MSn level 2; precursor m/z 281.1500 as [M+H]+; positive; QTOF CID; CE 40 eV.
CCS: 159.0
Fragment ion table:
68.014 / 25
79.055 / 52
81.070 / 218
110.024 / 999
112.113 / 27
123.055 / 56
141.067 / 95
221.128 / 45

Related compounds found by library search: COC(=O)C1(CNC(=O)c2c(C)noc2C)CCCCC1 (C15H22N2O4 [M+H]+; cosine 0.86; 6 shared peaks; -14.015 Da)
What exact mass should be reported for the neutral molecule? 280.1423
What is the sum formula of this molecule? C14H20N2O4
Main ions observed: 141.067 C6H9N2O2+; 123.055 C6H7N2O+; 110.024 C5H4NO2+; 81.070 C6H9+; 79.055 C6H7+
Moieties: ester, amide, methoxy
Propose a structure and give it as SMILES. COC(=O)C1(N(C)C(=O)c2ncoc2C)CCCCC1
